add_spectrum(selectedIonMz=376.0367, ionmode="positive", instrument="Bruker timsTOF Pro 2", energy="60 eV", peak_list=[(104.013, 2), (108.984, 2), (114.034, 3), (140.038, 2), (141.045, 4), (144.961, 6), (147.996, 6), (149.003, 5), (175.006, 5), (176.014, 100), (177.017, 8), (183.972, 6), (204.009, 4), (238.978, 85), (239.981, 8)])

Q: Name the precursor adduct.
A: [M+H]+
Q: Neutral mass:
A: 375.0290
Q: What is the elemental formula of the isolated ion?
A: C16H12Cl2N5O2+
Q: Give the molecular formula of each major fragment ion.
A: 238.978 C10H5Cl2N2O+; 175.006 C9H4ClN2+; 144.961 C6H3Cl2+; 141.045 C9H5N2+
Q: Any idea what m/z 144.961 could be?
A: C6H3Cl2+
Q: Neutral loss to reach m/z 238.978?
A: C6H7N3O
Q: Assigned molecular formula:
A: C16H11Cl2N5O2
Q: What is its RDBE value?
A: 13
Q: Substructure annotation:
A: amide; benzene ring; pyridine; pyrazole; aryl chloride
Q: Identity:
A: 6-[1-(3,4-dichlorophenyl)-1H-pyrazole-3-amido]pyridine-2-carboxamide
Q: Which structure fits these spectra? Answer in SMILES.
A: NC(=O)c1cccc(NC(=O)c2ccn(-c3ccc(Cl)c(Cl)c3)n2)n1
